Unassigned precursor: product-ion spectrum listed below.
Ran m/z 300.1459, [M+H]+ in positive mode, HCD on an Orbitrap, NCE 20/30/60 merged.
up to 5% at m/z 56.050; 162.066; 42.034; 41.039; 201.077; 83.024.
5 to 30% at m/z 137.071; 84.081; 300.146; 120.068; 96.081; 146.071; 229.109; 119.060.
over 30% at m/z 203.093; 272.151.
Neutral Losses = CO (carbon monoxide) to 272.151
Formula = C15H17N5O2
Rdbe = 10
Smiles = Cc1noc(-c2ccc(N3CCN(C4CC4)C(=O)C3)nc2)n1
